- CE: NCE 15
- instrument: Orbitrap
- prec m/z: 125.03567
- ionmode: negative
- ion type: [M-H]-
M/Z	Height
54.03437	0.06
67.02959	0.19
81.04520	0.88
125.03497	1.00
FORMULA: C5H6N2O2
NEUTRAL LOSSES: CO2 (carbon dioxide) to 81.04520
SMILES: O=C(O)Cn1cccn1
NAME: 2-(1H-Pyrazol-1-Yl)Acetic Acid
